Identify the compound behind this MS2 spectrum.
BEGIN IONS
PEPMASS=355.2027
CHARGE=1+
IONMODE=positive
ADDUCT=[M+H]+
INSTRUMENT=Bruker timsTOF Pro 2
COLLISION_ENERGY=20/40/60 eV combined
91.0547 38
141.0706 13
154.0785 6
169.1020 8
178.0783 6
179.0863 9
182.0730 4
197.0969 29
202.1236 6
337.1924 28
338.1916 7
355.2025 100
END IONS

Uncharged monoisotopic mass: 354.1943. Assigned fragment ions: 337.1924 C21H25N2O2+; 202.1236 C13H16NO+; 197.0969 C14H13O+; 179.0863 C14H11+; 169.1020 C13H13+; 154.0785 C12H10+; 141.0706 C11H9+; 91.0547 C7H7+. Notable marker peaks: 91.0547 = benzyl/tropylium. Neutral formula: C21H26N2O3. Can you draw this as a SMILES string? NC(=O)CC1(O)CCCN(Cc2cccc(OCc3ccccc3)c2)C1. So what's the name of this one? 2-(1-{[3-(benzyloxy)phenyl]methyl}-3-hydroxypiperidin-3-yl)acetamide.
